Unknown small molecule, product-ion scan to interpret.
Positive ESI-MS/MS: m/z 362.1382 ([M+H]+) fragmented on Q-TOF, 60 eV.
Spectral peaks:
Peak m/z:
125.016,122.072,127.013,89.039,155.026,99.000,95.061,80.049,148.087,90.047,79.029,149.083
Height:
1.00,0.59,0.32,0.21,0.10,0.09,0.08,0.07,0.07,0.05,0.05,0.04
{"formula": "C17H20ClN5O2", "smiles": "O(C)c1cc(Cl)ccc1CNC(=O)N1CCN(c2ncccn2)CC1", "name": "N-[(4-chloro-2-methoxyphenyl)methyl]-4-(pyrimidin-2-yl)piperazine-1-carboxamide"}
